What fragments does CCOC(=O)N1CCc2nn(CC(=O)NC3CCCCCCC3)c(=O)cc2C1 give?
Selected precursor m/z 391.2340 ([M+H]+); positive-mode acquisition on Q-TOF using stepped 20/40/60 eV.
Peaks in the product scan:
ProductMz | 134.0717 | 136.0875 | 179.0697 | 180.0774 | 208.1087 | 236.1037 | 264.0986 | 391.2346
rel. int. | 39 | 117 | 37 | 398 | 739 | 296 | 999 | 110
assignment | C7H8N3+ | C7H10N3+ | - | C8H10N3O2+ | C10H14N3O2+ | C11H14N3O3+ | C12H14N3O4+ | C20H31N4O4+
Collision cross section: 207.7
